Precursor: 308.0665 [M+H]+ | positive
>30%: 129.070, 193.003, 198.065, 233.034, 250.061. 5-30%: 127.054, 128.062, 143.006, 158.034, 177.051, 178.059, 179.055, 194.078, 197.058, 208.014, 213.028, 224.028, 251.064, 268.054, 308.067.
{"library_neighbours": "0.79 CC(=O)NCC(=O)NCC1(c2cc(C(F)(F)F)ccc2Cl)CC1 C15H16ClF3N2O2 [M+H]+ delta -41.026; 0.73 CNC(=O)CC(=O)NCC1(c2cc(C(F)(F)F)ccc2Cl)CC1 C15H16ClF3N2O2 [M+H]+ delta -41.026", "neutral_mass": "307.0587", "candidate_formulas": "C13H13ClF3NO2 (+1.7 ppm), C7H15ClFN3O7 (+3.2 ppm), C11H15FNO6P (-9.4 ppm); 64 CHNOPSFCl formulas within 10 ppm", "formula": "C13H13ClF3NO2", "fragments": "250.061 C11H12ClF3N+, 193.003 C8H5ClF3+, 129.070 C10H9+", "groups": "amide, alcohol, benzene ring, trifluoromethyl, aryl chloride", "smiles": "O=C(CO)NCC1(c2cc(C(F)(F)F)ccc2Cl)CC1", "instrument": "Bruker timsTOF Pro 2", "collision_energy": "20/40/60 eV combined", "ccs": "165.9"}
